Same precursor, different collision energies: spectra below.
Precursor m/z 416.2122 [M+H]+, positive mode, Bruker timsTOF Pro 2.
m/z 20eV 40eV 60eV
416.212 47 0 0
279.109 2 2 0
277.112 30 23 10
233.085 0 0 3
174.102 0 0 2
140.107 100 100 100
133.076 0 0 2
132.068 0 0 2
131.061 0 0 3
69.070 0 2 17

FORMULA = C21H29N5O2S
SMILES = Cc1cccc(-n2c(SCCNC(=O)C3CCCC3)nnc2N2CCOCC2)c1
